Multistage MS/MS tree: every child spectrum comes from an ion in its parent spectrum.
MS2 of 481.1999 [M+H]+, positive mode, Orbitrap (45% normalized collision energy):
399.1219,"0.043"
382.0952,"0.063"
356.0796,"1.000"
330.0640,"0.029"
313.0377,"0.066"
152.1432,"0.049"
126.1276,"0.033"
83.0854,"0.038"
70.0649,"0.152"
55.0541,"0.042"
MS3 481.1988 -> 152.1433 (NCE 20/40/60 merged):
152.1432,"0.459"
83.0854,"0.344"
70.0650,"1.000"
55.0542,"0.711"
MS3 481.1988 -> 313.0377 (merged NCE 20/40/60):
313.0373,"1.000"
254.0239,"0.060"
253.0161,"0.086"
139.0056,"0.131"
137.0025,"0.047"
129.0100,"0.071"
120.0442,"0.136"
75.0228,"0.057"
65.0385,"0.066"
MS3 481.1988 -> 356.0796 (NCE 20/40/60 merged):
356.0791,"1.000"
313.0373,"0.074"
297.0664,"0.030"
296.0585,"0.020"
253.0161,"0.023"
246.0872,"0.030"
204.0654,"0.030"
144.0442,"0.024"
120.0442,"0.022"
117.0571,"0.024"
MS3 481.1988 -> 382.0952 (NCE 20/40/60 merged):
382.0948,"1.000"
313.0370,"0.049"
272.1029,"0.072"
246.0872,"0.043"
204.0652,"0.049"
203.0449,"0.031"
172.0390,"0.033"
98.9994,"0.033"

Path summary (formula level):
C26H30ClN4O3+ -(C16H12ClN3O3)-> C10H18N+
C26H30ClN4O3+ -(C10H20N2)-> C16H10ClN2O3+
C26H30ClN4O3+ -(C8H15N)-> C18H15ClN3O3+
C26H30ClN4O3+ -(C6H13N)-> C20H17ClN3O3+
1. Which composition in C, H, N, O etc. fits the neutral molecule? C26H29ClN4O3
2. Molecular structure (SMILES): COC(=O)c1ccc2c(=O)n(-c3ccc(Cl)cc3)c(N3CCN(C4CCCCC4)CC3)nc2c1
